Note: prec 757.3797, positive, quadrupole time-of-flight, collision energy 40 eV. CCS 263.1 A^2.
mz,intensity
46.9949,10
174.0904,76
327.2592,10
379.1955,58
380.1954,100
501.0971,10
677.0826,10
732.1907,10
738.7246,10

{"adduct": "[2M+H]+", "formula": "C19H24F2N4O2", "groups": "urea; benzene ring; piperidine; pyrazole; aryl fluoride", "smiles": "c1nn(C)c(C)c1C(C)NC(=O)N1CCC(Oc2ccc(F)cc2F)CC1"}
